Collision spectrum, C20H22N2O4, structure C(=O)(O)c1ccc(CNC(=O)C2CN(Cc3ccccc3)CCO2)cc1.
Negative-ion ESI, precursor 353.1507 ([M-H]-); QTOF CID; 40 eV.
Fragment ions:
major, above 30% of base peak | 219.1140, 146.0982, 118.0662, 91.0561, 132.0454, 160.0761, 158.0614, 104.0500
moderate, 5-30% | 77.0396, 148.0755, 176.0702, 158.0968, 130.0681, 187.0882, 156.0809, 144.0811
